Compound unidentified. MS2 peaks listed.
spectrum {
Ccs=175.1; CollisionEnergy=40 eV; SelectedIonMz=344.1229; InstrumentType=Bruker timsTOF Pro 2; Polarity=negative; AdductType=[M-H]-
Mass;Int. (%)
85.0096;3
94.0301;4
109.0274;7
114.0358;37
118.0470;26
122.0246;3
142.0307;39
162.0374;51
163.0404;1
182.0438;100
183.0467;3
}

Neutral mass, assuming [M-H]-: 344.1229 + 1.0073 = 345.1302 Da.
Elemental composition C15H18F3N3O3 (+0.4 ppm, RDBE 7), picked from 66 formulas within 10 ppm.
What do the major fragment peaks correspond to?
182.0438 C6H7F3NO2-, loss of C9H10N2O
162.0374 C6H6F2NO2-, loss of C9H11FN2O
142.0307 C6H5FNO2-, loss of C9H12F2N2O
118.0470 C5H6F2N-, loss of C10H11FN2O3
109.0274 C4H4F3-, loss of C11H13N3O3
Output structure Cc1cc(C)c(CNC(=O)N2CC(C(=O)O)C(C(F)(F)F)C2)cn1, formula C15H18F3N3O3.
